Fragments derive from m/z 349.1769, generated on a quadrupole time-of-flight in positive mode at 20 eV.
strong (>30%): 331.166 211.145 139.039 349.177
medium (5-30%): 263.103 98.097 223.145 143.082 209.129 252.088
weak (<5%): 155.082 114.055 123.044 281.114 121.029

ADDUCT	[M+H]+
CANDIDATE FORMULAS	C16H29FN2OS2 (-2.6 ppm), C18H24N2O5 (+3.2 ppm), C19H25FN2OS (+7.1 ppm), C17H27F2O3P (+8.7 ppm), C15H26ClFN4O2 (-9.2 ppm); 50 CHNOPSFCl formulas within 10 ppm
FORMULA	C18H24N2O5
PRECURSOR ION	C18H25N2O5+
FRAGMENTS	331.166 C18H23N2O4+, 263.103 C13H15N2O4+, 211.145 C11H19N2O2+, 139.039 C7H7O3+, 98.097 C6H12N+
NEUTRAL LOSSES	H2O (water) to 331.166
GROUPS	carboxylic acid; amide; lactam; furan
SMILES	Cc1oc(CN(C)C(=O)C2CC(=O)N(C3CCCC3)C2)cc1C(=O)O
